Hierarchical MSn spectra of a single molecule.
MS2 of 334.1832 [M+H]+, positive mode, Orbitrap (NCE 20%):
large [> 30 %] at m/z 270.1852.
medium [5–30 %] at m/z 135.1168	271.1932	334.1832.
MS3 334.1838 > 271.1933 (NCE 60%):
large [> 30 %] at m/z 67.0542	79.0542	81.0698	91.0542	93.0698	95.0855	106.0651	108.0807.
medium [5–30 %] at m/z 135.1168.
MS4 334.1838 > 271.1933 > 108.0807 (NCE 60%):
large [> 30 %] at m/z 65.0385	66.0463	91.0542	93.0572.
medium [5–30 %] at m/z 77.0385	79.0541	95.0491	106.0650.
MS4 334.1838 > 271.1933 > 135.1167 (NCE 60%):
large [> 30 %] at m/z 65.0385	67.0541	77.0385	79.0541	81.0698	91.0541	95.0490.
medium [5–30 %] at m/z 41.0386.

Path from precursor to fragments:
C19H28NO2S+ -(CH3OS)-> C18H25NO+ -(C11H15O)-> C7H10N+
C19H28NO2S+ -(CH3OS)-> C18H25NO+ -(C8H10NO)-> C10H15+
Q: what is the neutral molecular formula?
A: C19H27NO2S
Q: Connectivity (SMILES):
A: C[S+]([O-])Cc1cccc(NC(=O)C2CCC3CCCCC3C2)c1
